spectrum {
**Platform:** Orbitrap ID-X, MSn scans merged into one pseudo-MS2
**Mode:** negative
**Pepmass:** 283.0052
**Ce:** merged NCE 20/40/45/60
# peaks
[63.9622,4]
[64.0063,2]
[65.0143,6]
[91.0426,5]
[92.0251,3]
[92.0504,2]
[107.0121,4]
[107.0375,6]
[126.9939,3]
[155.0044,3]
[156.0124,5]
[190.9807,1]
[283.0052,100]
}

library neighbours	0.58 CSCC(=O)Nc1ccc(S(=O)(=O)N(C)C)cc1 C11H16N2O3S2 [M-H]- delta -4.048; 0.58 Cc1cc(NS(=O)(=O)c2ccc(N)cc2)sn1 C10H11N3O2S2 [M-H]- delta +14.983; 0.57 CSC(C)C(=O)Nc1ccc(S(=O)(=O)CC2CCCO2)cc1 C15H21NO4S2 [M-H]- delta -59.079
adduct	[M-H]-
candidate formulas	C9H13ClO6S (+1.2 ppm), C16H9FS2 (-1.7 ppm), C12H10Cl2N2O2 (+1.9 ppm), C10H9ClN4O2S (-3.5 ppm), C7H9FN2O7S (+3.6 ppm); 26 CHNOPSFCl formulas within 5 ppm
formula	C10H9ClN4O2S
class	Benzenesulfonamides
groups	aniline nitrogen; sulfonamide; benzene ring; aryl chloride
name	Sulfaclozine
smiles	Nc1ccc(S(=O)(=O)Nc2cncc(Cl)n2)cc1
